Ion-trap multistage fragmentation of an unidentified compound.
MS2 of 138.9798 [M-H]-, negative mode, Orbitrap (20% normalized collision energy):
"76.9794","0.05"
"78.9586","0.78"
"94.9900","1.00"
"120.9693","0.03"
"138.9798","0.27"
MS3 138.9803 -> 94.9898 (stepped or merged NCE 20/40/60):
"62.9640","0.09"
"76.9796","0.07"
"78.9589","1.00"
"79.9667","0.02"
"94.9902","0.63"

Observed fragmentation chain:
C2H4O5P- -(CO2)-> CH4O3P-
{"formula": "C2H5O5P", "class": "Organic phosphonic acids and derivatives / Organic phosphonic acids", "smiles": "O=C(O)CP(=O)(O)O", "name": "Phosphonoacetic acid"}
